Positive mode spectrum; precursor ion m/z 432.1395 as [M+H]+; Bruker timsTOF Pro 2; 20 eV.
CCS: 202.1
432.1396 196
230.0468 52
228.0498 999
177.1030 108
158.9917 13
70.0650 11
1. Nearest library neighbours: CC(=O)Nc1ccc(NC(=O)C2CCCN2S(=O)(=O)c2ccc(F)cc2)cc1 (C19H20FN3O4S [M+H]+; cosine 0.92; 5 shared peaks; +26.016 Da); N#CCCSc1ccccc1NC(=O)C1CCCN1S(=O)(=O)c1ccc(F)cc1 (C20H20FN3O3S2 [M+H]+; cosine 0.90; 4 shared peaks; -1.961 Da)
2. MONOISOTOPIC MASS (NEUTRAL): 431.1315
3. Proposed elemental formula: C21H22FN3O4S
4. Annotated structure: c1(S(=O)(=O)N2CCCC2C(=O)Nc2cccc(N3CCCC3=O)c2)ccc(F)cc1
